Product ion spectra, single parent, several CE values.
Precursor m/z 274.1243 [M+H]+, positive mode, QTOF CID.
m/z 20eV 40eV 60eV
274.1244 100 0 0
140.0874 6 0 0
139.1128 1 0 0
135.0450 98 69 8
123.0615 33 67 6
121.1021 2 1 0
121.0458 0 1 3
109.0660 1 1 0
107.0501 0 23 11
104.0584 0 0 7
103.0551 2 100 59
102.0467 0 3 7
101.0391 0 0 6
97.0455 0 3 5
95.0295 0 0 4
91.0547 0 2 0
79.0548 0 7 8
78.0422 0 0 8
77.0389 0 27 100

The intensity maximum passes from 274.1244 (C16H17FNO2+) at low energy to 77.0389 (C6H5+) at high energy.
Question: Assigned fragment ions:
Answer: 135.0450 C8H7O2+; 123.0615 C8H8F+; 77.0389 C6H5+
Question: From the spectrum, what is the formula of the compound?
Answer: C16H16FNO2
Question: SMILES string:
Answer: Cc1ccc(O)c(C(=O)NCCc2ccc(F)cc2)c1
